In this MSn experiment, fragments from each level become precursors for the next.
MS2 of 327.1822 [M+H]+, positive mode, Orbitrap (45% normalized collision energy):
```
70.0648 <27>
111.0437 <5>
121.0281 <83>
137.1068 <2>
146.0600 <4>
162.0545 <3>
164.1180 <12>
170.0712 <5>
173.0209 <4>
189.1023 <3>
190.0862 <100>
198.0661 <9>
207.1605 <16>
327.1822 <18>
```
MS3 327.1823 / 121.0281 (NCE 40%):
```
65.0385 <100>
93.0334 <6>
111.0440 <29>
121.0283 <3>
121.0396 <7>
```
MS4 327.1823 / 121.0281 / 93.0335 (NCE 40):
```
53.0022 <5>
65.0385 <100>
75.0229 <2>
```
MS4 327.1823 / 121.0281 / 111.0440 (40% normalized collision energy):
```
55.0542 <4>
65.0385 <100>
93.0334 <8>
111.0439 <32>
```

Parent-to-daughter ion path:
C18H23N4O2+, minus C11H18N4 gives C7H5O2+, minus CO gives C6H5O+
Identify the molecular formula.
C18H22N4O2
Resolved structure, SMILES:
CC(C)c1nccc(N2CCN(C(=O)c3cccc(O)c3)CC2)n1
